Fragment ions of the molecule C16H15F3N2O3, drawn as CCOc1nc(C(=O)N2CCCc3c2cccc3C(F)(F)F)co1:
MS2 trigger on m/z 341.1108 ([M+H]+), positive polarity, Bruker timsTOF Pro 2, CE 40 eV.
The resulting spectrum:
84.009 23
112.004 999
140.035 24
174.053 216
200.069 48
202.085 433
213.065 25
241.059 53
242.080 27
269.089 24
